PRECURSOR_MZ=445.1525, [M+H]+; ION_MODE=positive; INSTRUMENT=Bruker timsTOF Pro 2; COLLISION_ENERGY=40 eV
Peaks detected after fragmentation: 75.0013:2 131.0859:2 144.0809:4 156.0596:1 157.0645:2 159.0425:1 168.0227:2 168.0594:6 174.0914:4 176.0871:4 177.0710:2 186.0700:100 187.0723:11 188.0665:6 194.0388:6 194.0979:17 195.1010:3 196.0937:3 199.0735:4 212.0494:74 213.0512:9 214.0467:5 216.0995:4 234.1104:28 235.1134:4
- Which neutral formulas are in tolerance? C19H23F3N4O3S (+2.1 ppm), C23H26FN2O2PS (+3.5 ppm), C12H24ClF2N10O2P (-5.8 ppm), C25H21FN4OS (+7.2 ppm); 252 CHNOPSFCl formulas within 10 ppm
- Molecular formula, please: C19H23F3N4O3S
- Top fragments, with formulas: 234.1104 C11H15F3NO+; 194.0979 C11H13FNO+; 194.0388 C8H8N3OS+; 186.0700 C7H12N3OS+; 168.0594 C7H10N3S+
- Groups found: alcohol, urea, benzene ring, trifluoromethyl
- Putative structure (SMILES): O=C(NCC(CO)Cc1ccccc1C(F)(F)F)Nc1nnc(C2CCOCC2)s1
- What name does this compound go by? 1-(3-hydroxy-2-{[2-(trifluoromethyl)phenyl]methyl}propyl)-3-[5-(oxan-4-yl)-1,3,4-thiadiazol-2-yl]urea
